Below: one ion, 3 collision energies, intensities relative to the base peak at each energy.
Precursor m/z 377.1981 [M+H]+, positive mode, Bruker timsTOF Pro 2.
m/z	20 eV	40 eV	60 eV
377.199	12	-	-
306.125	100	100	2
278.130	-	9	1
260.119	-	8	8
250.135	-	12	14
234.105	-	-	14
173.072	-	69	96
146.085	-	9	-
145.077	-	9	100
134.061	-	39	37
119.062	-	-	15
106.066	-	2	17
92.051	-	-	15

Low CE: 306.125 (C18H16N3O2+) most intense. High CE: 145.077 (C9H9N2+) most intense.
{"fragments": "306.125 C18H16N3O2+, 250.135 C16H16N3+, 234.105 C15H12N3+, 173.072 C10H9N2O+, 145.077 C9H9N2+, 134.061 C8H8NO+, 119.062 C7H7N2+, 106.066 C7H8N+", "formula": "C22H24N4O2", "smiles": "c1(NCc2cc(=O)n3cccc(C)c3n2)ccc(C(=O)N2CCCC2)cc1C"}
